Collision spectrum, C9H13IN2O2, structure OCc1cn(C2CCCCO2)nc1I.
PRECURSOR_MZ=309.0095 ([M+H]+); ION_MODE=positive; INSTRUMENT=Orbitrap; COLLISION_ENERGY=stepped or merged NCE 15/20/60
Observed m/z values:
mz[224.952]=100
mz[206.941]=2
mz[194.941]=15
mz[170.955]=3
mz[85.064]=65
mz[69.044]=3
mz[68.036]=15
mz[67.054]=12
mz[57.070]=14
mz[43.018]=5
